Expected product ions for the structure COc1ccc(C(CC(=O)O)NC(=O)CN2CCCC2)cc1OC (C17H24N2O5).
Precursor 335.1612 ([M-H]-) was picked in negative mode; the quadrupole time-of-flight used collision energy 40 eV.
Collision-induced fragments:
224.093, int 12 C11H14NO4- | 148.053, int 2 C9H8O2- | 127.088, int 100 C6H11N2O- | 103.055, int 5 C8H7-
